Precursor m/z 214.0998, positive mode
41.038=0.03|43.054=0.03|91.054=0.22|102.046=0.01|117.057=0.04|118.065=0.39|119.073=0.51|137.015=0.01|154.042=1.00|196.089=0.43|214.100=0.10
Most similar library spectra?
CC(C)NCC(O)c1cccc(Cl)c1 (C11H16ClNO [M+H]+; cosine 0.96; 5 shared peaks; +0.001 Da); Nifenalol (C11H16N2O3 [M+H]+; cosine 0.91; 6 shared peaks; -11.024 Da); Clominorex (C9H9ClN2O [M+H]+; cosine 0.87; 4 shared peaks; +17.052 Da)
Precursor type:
[M+H]+
Composition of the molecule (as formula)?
C11H16ClNO
State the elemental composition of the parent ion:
C11H17ClNO+
Determine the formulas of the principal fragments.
196.089 C11H15ClN+; 154.042 C8H9ClN+; 119.073 C8H9N+; 118.065 C8H8N+; 117.057 C8H7N+; 91.054 C7H7+
Compute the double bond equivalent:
4
What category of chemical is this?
Benzenoids > Benzene and substituted derivatives > Halobenzenes
Annotated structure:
CC(C)NCC(O)c1ccccc1Cl
Can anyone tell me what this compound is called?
Clorprenaline
MS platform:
Orbitrap ID-X
Energy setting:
NCE 20/30/60 merged
